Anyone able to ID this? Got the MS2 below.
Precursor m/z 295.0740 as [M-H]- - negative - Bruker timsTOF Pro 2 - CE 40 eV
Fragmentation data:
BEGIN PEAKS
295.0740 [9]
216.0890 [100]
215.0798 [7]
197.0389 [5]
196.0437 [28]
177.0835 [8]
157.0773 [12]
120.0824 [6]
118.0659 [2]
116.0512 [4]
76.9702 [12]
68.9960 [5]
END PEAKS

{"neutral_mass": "296.0806", "formula": "C11H15F3N2O2S", "rdbe": "4", "name": "N-(3-{1-[(2,2,2-trifluoroethyl)amino]ethyl}phenyl)methanesulfonamide", "smiles": "CS(=O)(=O)Nc1cccc(C(C)NCC(F)(F)F)c1"}
